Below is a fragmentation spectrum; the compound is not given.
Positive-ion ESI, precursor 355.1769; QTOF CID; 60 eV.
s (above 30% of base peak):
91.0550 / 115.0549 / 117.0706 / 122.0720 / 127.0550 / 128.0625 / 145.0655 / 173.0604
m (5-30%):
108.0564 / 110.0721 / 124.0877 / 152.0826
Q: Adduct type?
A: [M+H]+
Q: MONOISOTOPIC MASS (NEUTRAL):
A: 354.1692
Q: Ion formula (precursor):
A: C19H23N4O3+
Q: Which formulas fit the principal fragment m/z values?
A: 173.0604 C11H9O2+, 145.0655 C10H9O+, 128.0625 C10H8+, 127.0550 C10H7+, 122.0720 C6H8N3+, 117.0706 C9H9+, 115.0549 C9H7+, 91.0550 C7H7+
Q: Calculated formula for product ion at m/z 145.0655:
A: C10H9O+
Q: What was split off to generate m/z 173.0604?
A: C8H14N4O
Q: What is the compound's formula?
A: C19H22N4O3
Q: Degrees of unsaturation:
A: 11
Q: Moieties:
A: amide; benzene ring; furan
Q: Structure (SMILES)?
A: CCc1c(C(=O)N(C)CC2OCCC2c2ncn[nH]2)oc2ccccc12
